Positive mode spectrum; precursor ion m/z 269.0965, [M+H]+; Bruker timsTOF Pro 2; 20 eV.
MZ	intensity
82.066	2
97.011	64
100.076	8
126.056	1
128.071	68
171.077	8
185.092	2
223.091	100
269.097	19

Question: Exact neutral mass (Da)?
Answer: 268.0882
Question: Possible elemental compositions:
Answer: C12H16N2O3S (+4.0 ppm), C15H12F4 (+6.4 ppm), C14H14F2O3 (-7.0 ppm); 28 CHNOPSFCl formulas within 10 ppm
Question: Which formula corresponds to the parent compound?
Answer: C12H16N2O3S
Question: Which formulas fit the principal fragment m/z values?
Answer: 223.091 C11H15N2OS+, 171.077 C7H11N2O3+, 128.071 C6H10NO2+, 100.076 C5H10NO+, 97.011 C5H5S+
Question: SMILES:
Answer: O=C(CN1CCCC1C(=O)O)NCc1cccs1
